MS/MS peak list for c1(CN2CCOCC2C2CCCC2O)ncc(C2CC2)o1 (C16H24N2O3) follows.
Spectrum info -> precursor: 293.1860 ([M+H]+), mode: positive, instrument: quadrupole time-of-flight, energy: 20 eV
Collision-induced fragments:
# big peaks [above 30% of base peak]
100.0760 122.0603 207.1130 293.1862
# mid-size peaks [5-30%]
184.1336 275.1755
